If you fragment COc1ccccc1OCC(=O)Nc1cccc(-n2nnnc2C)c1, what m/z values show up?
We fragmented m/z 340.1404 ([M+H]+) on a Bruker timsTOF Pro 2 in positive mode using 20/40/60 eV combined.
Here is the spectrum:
strong (>30%): 122.0365 145.0764 146.0742 147.0792 160.0873 188.0822 297.1238
medium (5-30%): 137.0602 [C8H9O2+]
Ion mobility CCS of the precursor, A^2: 188.7
